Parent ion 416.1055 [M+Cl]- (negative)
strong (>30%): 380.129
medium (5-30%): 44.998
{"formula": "C17H23N3O5S", "fragments": "380.129 C17H22N3O5S-", "neutral_losses": "ClH (hydrogen chloride) to 380.129", "smiles": "COCc1ccccc1S(=O)(=O)N1CCC(C2(C)NC(=O)NC2=O)CC1", "instrument": "Orbitrap ID-X", "collision_energy": "NCE 20"}
